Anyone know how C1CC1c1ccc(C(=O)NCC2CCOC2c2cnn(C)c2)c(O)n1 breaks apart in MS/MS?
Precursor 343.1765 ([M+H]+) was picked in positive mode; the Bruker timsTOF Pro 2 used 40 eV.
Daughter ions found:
83.0500,0.026 (C5H7O+);95.0612,0.077 (C5H7N2+);106.0661,0.058 (C7H8N+);108.0816,0.020 (C7H10N+);123.0926,0.032 (C7H11N2+);132.0687,0.021 (C8H8N2+);134.0846,0.026 (C8H10N2+);135.0920,0.044 (C8H11N2+);137.1082,0.031 (C8H13N2+);147.0923,0.066 (C9H11N2+);162.0556,1.000 (C9H8NO2+);165.1027,0.209 (C9H13N2O+)
